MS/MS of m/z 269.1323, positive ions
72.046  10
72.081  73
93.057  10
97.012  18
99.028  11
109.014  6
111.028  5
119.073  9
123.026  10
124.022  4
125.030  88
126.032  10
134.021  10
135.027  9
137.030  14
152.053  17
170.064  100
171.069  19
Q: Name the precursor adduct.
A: [M+H]+
Q: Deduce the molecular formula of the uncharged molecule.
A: C13H20N2O2S
Q: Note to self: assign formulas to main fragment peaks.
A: 170.064 C8H12NOS+; 152.053 C8H10NS+; 137.030 C7H7NS+; 125.030 C6H7NS+; 99.028 C5H7S+; 97.012 C5H5S+; 93.057 C6H7N+; 72.081 C4H10N+
Q: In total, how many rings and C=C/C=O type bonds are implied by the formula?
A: 5
Q: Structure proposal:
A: CC(C)C(N)C(=O)N1CCOC(c2cccs2)C1
Q: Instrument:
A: Bruker timsTOF Pro 2
Q: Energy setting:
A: 40 eV
Q: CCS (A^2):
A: 165.1
